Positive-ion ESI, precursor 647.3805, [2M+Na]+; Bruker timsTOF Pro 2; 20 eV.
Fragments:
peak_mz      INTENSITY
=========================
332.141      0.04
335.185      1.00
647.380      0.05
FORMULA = C18H24N4O
FRAGMENTS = 335.185 C18H24N4NaO+
